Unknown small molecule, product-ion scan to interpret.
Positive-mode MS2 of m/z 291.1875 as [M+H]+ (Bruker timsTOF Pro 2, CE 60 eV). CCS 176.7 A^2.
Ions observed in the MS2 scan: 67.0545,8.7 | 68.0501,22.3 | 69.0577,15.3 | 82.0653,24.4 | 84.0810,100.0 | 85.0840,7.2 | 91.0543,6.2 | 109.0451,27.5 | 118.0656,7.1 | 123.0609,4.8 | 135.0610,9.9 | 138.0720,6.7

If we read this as [M+H]+, the neutral should be 291.1875 - 1.0073 = 290.1802 Da.
Q: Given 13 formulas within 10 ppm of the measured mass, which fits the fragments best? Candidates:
C17H23FN2O +2.7 ppm, 97%
C17H26N2S -5.0 ppm, 77%
C20H22N2 +6.6 ppm, 77%
C10H20F2N8 +8.0 ppm, 90%
C12H26N4O2S +8.9 ppm, 74%
Selected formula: C17H23FN2O (error +2.7 ppm, RDBE 7).
Key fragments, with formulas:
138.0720 C8H9FN+, loss of C9H15NO
135.0610 C9H8F+, loss of C8H16N2O
118.0656 C8H8N+, loss of C9H16FNO
109.0451 C7H6F+, loss of C10H18N2O; fluorobenzyl
84.0810 C5H10N+, loss of C12H14FNO
82.0653 C5H8N+, loss of C12H16FNO
69.0577 C4H7N+, loss of C13H17FNO
68.0501 C4H6N+, loss of C13H18FNO
67.0545 C5H7+, loss of C12H17FN2O
For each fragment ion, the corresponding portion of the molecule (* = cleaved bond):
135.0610 *CC(C*)c1ccc(F)cc1
109.0451 *C(*)c1ccc(F)cc1
84.0810 *C1(C)CCNC1
82.0653 *C1(C)CCNC1
The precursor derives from 4-(4-fluorophenyl)-2-methyl-1-(3-methylpyrrolidine-3-carbonyl)pyrrolidine (C17H23FN2O), SMILES CC1CC(c2ccc(F)cc2)CN1C(=O)C1(C)CCNC1.
